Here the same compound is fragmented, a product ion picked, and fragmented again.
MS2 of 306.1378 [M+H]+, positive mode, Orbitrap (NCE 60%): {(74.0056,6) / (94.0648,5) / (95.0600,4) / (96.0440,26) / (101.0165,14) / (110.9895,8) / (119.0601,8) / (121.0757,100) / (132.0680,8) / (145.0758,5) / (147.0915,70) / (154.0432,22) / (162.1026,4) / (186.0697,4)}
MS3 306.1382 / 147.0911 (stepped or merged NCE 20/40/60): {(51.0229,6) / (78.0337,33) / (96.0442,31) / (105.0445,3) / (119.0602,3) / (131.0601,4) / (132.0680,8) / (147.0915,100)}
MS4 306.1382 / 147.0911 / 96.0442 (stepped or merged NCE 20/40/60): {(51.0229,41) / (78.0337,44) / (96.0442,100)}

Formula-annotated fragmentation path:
C14H20N5OS+, minus C5H9N3OS gives C9H11N2+
Formula: C14H19N5OS
Smiles: n1c(CCOC)nsc1N1CCN(c2ccccn2)CC1
